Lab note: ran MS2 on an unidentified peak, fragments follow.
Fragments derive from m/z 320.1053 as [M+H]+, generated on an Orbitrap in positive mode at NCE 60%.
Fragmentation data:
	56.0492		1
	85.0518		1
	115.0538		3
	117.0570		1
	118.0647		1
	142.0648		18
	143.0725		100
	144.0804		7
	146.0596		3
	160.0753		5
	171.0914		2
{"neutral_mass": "319.0991", "precursor_ion": "C15H18N3O3S+", "fragments": "144.0804 C10H10N+; 143.0725 C10H9N+", "formula": "C15H17N3O3S", "rdbe": "9", "groups": "lactam; sulfonamide; benzene ring; pyridine", "smiles": "Cc1ccc(S(=O)(=O)N(C)C2CCNC2=O)c2cccnc12"}
